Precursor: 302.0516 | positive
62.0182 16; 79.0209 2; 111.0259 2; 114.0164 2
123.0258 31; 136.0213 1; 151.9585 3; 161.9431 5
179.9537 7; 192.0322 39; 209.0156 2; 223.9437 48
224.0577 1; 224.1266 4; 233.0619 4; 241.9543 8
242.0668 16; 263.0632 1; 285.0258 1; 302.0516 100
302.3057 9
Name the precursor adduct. [M+H]+. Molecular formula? C15H12ClN3S. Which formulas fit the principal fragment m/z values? 192.0322 C9H7ClN3+, 123.0258 C7H7S+. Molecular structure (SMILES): Clc1ccc2nc(N3CCc4sccc4C3)cnc2c1. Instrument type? Orbitrap ID-X. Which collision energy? NCE 20%.
